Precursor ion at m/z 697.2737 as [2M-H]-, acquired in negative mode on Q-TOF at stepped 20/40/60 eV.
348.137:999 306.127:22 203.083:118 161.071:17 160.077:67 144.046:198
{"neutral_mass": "349.1426", "formula": "C20H19N3O3", "fragments": "348.137 C20H18N3O3-; 203.083 C11H11N2O2-; 160.077 C10H10NO-; 144.046 C9H6NO-", "rdbe": "13", "smiles": "CC(=O)Nc1cccc(C(C)NC(=O)c2cc3ccccc3c(=O)[nH]2)c1"}
